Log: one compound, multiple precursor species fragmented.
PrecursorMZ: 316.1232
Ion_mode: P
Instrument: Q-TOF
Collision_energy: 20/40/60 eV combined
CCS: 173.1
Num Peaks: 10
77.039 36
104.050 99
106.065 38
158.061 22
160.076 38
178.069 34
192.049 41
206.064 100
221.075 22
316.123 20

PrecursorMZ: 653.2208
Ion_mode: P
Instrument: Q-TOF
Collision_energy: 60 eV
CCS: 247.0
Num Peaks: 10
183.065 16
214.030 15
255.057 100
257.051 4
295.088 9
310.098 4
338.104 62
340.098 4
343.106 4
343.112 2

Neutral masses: 315.1159 from 316.1232 as [M+H]+; 315.1158 from 653.2208 as [2M+Na]+.
FORMULA	C15H17N5OS
FRAGMENTS	from the [2M+Na]+ precursor, 214.030 C10H9NNaOS+
SMILES	S(Cc1nnnn1C1CC1)C1CCN(c2ccccc2)C1=O
